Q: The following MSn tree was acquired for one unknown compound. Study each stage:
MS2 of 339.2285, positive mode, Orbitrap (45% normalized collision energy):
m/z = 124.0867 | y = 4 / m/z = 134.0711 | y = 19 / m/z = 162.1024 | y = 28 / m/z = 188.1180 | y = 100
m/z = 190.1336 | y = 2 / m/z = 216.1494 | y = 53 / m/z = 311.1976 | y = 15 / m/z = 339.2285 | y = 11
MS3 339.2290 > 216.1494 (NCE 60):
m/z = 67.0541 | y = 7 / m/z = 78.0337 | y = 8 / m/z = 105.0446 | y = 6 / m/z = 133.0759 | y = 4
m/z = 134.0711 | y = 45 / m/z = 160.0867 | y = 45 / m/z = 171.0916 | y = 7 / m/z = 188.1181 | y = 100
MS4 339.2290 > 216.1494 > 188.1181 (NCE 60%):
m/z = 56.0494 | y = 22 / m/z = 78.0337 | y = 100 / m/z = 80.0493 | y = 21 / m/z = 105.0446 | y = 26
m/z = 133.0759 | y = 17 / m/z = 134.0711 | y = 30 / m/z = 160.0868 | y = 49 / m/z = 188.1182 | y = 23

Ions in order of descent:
C19H27N6+ -(C6H9N3)-> C13H18N3+ -(C2H4)-> C11H14N3+
- Ion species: [M+H]+
- What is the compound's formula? C19H26N6
- Connectivity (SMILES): Cc1cnc(N(C)C2CCCN(c3cc(C4CCC4)ncn3)C2)nc1
- Record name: N-[1-(6-cyclobutylpyrimidin-4-yl)piperidin-3-yl]-N,5-dimethylpyrimidin-2-amine
